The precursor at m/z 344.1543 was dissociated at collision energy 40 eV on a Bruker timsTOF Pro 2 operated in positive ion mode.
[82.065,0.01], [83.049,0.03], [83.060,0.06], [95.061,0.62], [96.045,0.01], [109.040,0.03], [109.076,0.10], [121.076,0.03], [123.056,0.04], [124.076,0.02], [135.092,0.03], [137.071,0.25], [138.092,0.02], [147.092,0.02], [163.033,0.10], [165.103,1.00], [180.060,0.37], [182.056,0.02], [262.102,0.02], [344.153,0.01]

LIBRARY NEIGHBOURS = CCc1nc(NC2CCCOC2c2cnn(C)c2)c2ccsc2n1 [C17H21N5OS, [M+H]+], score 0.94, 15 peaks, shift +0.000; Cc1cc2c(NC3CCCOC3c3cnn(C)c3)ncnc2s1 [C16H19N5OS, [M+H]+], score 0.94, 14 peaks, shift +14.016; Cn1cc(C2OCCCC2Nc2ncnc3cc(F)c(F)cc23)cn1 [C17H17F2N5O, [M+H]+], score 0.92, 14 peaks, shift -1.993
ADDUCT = [M+H]+
NEUTRAL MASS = 343.1467
CANDIDATE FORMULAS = C17H21N5OS (+1.0 ppm), C12H16F3N9 (-3.1 ppm), C12H27FN3O3PS (-7.2 ppm), C10H26N5O4PS (+7.9 ppm), C14H25N5OS2 (-8.8 ppm); 50 CHNOPSFCl formulas within 10 ppm
FORMULA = C17H21N5OS
PRECURSOR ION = C17H22N5OS+
FRAGMENTS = 180.060 C8H10N3S+; 165.103 C9H13N2O+; 137.071 C7H9N2O+; 109.076 C6H9N2+; 95.061 C5H7N2+
GROUPS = thiophene, pyrazole, pyrimidine
SMILES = Cc1nc(NC2CCCOC2c2cnn(C)c2)c2c(C)csc2n1
